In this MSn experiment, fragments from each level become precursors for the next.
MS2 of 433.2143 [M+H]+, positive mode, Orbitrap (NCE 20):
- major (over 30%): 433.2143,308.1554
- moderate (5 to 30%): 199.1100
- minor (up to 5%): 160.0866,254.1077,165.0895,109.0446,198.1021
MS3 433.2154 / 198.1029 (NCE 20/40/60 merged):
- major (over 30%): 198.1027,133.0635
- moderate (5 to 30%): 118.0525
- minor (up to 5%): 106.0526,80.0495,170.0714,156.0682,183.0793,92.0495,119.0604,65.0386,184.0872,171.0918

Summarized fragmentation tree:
C24H26FN6O+, minus C12H14FN3O gives C12H12N3+
1. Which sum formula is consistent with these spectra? C24H25FN6O
2. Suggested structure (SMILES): C(c1ccc(F)cc1)n1c(N2CCC(N(C)c3nccc(=O)[nH]3)CC2)nc2ccccc21
3. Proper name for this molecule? Mizolastine
